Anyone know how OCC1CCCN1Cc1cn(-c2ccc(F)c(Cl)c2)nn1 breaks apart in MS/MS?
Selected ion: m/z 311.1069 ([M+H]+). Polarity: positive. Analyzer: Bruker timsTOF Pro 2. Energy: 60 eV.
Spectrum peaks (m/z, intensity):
147.048 [999] 126.034 [871] 120.038 [812] 99.024 [560] 146.040 [537] 114.092 [446] 128.991 [326] 119.029 [259] 182.017 [245] 100.019 [218] 154.041 [173] 148.056 [168] 108.984 [146] 95.029 [115] 121.032 [98] 84.081 [96] 108.081 [86] 96.038 [73] 156.996 [71] 75.024 [70]
Ion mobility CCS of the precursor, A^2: 174.1
